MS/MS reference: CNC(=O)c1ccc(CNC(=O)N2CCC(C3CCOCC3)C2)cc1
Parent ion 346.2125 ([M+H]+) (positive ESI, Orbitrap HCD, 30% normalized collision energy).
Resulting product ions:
[
mz 147.0917 abund 3 C9H11N2+
mz 148.0753 abund 8 C9H10NO+
mz 154.0864 abund 4 C8H12NO2+
mz 154.1226 abund 30 C9H16NO+
mz 156.1383 abund 100 C9H18NO+
mz 182.1178 abund 17 C10H16NO2+
]
